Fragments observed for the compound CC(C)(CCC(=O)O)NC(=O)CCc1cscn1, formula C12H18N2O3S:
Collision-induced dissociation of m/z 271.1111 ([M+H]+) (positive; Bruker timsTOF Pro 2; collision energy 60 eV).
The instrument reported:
strong (>30%): 85.011 98.006 [C4H4NS+] 112.022 [C5H6NS+]
medium (5-30%): 70.996 140.017 [C6H6NOS+]
weak (<5%): 84.003
